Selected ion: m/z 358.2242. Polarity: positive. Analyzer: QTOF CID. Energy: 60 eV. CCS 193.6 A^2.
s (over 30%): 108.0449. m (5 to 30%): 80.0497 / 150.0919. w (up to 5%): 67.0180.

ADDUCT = [M+H]+
NEUTRAL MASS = 357.2165
FORMULA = C19H27N5O2
FRAGMENTS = 150.0919 C9H12NO+, 108.0449 C6H6NO+, 80.0497 C5H6N+
SMILES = Cc1c(C(=O)NC2CCC(=O)N(C)C2c2ccnn2C)ccn1C(C)C
